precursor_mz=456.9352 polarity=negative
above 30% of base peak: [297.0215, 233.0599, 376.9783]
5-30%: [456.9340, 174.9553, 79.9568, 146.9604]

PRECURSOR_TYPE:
[M-H]-
State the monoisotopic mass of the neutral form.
457.9436
What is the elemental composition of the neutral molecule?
C16H10O10S3
What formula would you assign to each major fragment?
376.9783 C16H9O7S2-; 297.0215 C16H9O4S-; 79.9568 O3S-
Substructure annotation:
phenol, sulfonic acid, benzene ring
Please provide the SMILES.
O=S(=O)(O)c1cc(O)c2ccc3c(S(=O)(=O)O)cc(S(=O)(=O)O)c4ccc1c2c34
Exam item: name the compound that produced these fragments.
8-Hydroxypyrene-1,3,6-trisulfonic acid
Which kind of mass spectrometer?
Orbitrap ID-X
Which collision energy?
NCE 45%
